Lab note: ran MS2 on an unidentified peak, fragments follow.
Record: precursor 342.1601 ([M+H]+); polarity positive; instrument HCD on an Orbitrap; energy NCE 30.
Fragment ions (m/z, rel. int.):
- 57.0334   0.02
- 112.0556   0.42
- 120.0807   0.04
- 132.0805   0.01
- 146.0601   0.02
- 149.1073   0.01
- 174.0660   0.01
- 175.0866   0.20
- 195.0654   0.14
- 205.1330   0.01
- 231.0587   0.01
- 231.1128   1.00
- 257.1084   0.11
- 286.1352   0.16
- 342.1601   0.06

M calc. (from [M+H]+): 342.1601 - 1.0073 = 341.1528 Da
Elemental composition C19H20FN3O2 (-3.3 ppm, RDBE 11), picked from 23 formulas within 5 ppm.
Observed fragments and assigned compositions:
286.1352 C16H17FN3O+, loss of C3H4O
257.1084 C15H14FN2O+, loss of C4H7NO
231.1128 C13H15N2O2+, loss of C6H6FN
175.0866 C10H11N2O+, loss of C9H10FNO
120.0807 C8H10N+, loss of C11H11FN2O2
112.0556 C6H7FN+, loss of C13H14N2O2
We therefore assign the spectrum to CCC(=O)N1CCc2ccc(NC(=O)Nc3ccccc3F)cc2C1, a compound of formula C19H20FN3O2.
